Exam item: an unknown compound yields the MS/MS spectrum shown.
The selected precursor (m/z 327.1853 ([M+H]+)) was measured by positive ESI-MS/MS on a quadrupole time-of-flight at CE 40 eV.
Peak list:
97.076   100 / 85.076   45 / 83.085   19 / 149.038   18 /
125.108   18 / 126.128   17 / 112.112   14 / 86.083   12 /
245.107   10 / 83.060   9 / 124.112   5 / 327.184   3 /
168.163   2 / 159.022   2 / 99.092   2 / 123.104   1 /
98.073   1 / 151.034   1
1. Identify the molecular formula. C15H26N4O2S
2. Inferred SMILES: Cc1cnn(C)c1S(=O)(=O)N1CCN(C2CCCCC2)CC1
